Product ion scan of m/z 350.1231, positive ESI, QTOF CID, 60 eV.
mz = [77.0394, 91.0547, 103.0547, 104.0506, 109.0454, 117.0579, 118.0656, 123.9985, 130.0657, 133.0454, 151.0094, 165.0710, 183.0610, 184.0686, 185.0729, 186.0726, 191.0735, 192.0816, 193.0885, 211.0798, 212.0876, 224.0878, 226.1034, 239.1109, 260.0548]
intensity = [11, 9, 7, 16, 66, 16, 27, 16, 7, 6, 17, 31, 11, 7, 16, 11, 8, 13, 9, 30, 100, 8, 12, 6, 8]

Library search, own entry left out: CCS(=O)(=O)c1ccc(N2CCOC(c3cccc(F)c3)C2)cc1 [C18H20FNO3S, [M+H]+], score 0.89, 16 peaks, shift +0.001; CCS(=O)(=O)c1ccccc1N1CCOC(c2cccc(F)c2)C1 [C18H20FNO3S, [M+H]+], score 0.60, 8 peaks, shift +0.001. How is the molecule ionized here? [M+H]+. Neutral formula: C18H20FNO3S. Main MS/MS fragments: 226.1034 C15H13FN+; 212.0876 C14H11FN+; 165.0710 C10H10FO+; 118.0656 C8H8N+; 109.0454 C7H6F+. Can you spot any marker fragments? 109.0454 = fluorobenzyl, 91.0547 = benzyl/tropylium. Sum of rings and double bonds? 9. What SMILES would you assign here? CCS(=O)(=O)c1ccc(N2CCOC(c3ccccc3F)C2)cc1.
